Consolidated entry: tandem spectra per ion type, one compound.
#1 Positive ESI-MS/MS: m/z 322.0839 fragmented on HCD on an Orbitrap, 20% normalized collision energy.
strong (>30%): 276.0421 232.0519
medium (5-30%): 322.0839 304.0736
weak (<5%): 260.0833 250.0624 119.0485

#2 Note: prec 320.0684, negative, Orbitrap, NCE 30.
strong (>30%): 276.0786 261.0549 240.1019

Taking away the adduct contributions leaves 321.0766 from 322.0839 as [M+H]+; 321.0757 from 320.0684 as [M-H]-.
Determine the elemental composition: C16H16ClNO4
Formula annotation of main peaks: from the [M-H]- precursor, 276.0786 C15H15ClNO2-; 261.0549 C14H12ClNO2-; 240.1019 C15H14NO2-
Structure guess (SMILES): CCOC(=O)c1cc(-c2cc(Cl)ccc2C(=O)O)n(C)c1C
